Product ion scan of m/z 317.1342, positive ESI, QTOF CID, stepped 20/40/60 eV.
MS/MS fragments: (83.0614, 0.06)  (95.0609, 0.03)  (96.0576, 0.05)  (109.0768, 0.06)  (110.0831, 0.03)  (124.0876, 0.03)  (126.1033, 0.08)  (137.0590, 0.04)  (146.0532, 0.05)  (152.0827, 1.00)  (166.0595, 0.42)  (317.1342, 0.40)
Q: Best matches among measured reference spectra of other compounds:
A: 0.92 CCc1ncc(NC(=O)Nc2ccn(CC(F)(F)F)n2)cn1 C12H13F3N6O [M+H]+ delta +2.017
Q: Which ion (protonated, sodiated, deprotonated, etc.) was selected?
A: [M+H]+
Q: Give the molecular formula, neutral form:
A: C12H15F3N6O
Q: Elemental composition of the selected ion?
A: C12H16F3N6O+
Q: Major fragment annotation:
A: 166.0595 C5H7F3N3+; 152.0827 C7H10N3O+; 126.1033 C6H12N3+; 95.0609 C5H7N2+; 83.0614 C4H7N2+
Q: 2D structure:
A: Cc1nn(C)c(C)c1NC(=O)Nc1ccn(CC(F)(F)F)n1
